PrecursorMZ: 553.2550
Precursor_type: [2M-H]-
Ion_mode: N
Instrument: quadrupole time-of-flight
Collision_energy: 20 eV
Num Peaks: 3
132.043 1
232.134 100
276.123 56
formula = C15H19NO4
groups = carboxylic acid; amide; benzene ring
smiles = O=C(CC1CCOCC1)NC(C(=O)O)c1ccccc1
name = 2-[2-(oxan-4-yl)acetamido]-2-phenylacetic acid
